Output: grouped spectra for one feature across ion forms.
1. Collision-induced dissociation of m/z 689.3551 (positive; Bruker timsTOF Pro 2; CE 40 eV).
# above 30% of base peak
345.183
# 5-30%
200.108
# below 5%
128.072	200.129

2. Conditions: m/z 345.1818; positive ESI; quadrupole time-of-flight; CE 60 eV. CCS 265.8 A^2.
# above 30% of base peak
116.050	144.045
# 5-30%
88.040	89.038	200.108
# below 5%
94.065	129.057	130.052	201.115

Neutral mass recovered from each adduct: 344.1739 from 689.3551 as [2M+H]+, 344.1745 from 345.1818 as [M+H]+.
FORMULA	C19H24N2O4
FRAGMENTS	from the [M+H]+ precursor, 200.108 C13H14NO+; 144.045 C9H6NO+; 116.050 C8H6N+; 88.040 C3H6NO2+
SMILES	CC(C)Cn1cc(C(=O)N2CCOC(CC(=O)O)C2)c2ccccc21
